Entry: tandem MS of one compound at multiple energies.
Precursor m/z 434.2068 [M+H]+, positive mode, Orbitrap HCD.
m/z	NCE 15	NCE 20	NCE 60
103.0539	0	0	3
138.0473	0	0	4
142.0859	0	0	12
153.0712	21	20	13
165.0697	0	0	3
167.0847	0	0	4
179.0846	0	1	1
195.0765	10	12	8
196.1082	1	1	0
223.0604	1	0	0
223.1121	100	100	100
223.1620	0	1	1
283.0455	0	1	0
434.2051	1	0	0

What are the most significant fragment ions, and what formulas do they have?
223.1121 C16H15O+; 195.0765 C9H11N2O3+; 142.0859 C7H12NO2+
Suggest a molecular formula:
C25H27N3O4
Annotation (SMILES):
CC1Cc2cc(-c3ccc(CNC(=O)C4CCC5(CC4)NC(=O)NC5=O)cc3)ccc2O1
